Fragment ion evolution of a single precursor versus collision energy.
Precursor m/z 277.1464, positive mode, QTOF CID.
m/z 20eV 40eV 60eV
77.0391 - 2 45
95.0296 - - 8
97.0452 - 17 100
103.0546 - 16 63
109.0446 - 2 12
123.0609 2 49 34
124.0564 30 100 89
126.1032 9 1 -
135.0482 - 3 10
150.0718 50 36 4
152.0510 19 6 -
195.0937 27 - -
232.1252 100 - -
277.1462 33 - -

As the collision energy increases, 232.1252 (C13H15FN3+) gives way to 97.0452 (C6H6F+) as the dominant ion.
Question: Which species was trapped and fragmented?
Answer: [M+H]+
Question: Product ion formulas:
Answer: 232.1252 C13H15FN3+, 195.0937 C10H12FN2O+, 152.0510 C8H7FNO+, 150.0718 C9H9FN+, 135.0482 C8H6FN+, 124.0564 C7H7FN+, 123.0609 C8H8F+, 109.0446 C7H6F+
Question: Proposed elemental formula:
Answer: C14H17FN4O
Question: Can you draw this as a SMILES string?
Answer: Cc1cnn(CCNC(C(N)=O)c2ccc(F)cc2)c1
